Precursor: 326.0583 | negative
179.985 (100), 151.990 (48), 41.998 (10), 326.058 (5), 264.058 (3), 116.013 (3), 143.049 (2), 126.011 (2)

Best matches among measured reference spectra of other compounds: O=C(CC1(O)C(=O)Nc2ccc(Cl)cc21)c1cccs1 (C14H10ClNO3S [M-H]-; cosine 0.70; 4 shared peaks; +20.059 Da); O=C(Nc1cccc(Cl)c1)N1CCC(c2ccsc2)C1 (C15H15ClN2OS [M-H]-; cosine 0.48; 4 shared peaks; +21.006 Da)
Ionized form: [M-H]-
Formula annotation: C18H14ClNO3
How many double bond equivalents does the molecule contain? 12
Structure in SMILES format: O=C1c2ccccc2CCC1C1(O)C(=O)Nc2ccc(Cl)cc21
Which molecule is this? 5-chloro-3-hydroxy-3-(1-oxo-1,2,3,4-tetrahydro-2-naphthalenyl)-1,3-dihydro-2H-indol-2-one
Which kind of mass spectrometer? Orbitrap ID-X
Collision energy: NCE 15/20/60 merged
